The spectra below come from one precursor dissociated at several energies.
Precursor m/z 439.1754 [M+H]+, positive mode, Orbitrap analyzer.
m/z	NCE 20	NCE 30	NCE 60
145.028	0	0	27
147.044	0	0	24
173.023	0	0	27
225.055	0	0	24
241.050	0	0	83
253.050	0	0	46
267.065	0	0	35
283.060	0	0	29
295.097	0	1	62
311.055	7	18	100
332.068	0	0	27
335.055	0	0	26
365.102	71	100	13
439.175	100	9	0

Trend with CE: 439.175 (C25H27O7+) dominant early, 311.055 (C17H11O6+) dominant late.
1. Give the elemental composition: C25H26O7
2. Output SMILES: C=C(C)C(O)Cc1c(O)cc(O)c2c(=O)c(CC=C(C)C)c(-c3ccc(O)cc3O)oc12
